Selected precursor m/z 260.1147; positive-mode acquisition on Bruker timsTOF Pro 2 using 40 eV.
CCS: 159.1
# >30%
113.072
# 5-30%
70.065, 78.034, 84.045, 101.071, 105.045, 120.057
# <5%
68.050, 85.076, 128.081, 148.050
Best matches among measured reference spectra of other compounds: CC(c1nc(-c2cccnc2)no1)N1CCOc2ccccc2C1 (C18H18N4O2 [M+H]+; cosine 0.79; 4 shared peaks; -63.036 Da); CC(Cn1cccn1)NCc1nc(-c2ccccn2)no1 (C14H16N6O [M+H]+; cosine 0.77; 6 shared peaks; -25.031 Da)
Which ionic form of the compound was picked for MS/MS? [M+H]+
State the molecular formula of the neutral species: C12H13N5O2
Interpreted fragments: 120.057 C6H6N3+, 113.072 C5H9N2O+, 101.071 C4H9N2O+, 78.034 C5H4N+, 70.065 C4H8N+
Proposed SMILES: O=C1NCCCN1Cc1nc(-c2ccccn2)no1
